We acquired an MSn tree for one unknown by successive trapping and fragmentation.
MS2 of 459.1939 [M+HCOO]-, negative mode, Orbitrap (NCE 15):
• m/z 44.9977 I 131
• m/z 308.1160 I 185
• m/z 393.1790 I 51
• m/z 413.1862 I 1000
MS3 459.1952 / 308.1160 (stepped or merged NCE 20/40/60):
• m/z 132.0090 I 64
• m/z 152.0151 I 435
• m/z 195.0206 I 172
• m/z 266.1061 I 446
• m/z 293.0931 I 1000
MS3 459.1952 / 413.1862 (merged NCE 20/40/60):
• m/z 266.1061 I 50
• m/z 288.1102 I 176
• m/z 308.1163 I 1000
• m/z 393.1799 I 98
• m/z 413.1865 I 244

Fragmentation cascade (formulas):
C24H28FN2O6-, minus CH2O2 gives C23H26FN2O4-
Formula: C23H27FN2O4
Smiles: CC(=O)Nc1c(F)cc(C(=O)NC2CCC(O)CC2)cc1OC(C)c1ccccc1
